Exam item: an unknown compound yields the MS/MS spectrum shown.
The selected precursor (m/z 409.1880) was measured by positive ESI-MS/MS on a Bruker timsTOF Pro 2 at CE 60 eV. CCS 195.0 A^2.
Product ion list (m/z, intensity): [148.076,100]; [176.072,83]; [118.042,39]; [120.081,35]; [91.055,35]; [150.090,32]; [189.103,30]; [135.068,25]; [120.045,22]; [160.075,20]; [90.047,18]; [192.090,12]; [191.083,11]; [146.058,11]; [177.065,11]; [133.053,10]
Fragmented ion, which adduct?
[M+H]+
Monoisotopic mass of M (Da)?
408.1798
Which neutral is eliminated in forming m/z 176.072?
C12H15N3O2
Class-specific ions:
91.055 = benzyl/tropylium
Predicted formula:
C22H24N4O4
Q: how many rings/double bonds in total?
13
Predicted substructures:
amide, lactam, aniline nitrogen, benzene ring, piperazine
Enter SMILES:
c12ccc(C(=O)NCc3ccc(C(=O)N4CCNC(=O)C4)cc3)cc1N(C)CCO2
